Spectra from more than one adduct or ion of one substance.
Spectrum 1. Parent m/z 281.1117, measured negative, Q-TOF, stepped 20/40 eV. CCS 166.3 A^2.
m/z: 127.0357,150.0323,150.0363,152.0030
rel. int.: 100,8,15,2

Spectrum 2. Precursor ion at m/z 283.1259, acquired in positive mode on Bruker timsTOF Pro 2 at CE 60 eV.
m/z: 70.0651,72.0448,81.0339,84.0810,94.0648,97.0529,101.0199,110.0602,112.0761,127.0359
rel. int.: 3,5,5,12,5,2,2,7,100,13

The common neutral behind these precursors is 282.1190 from 281.1117 as [M-H]-, 282.1186 from 283.1259 as [M+H]+.
{"formula": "C14H16F2N2O2", "fragments": "from the [M-H]- precursor, 150.0363 C8H5FNO-, 127.0357 C7H5F2-", "smiles": "CN1CCC(NC(=O)Cc2cccc(F)c2F)CC1=O", "name": "2-(2,3-difluorophenyl)-N-(1-methyl-2-oxopiperidin-4-yl)acetamide"}
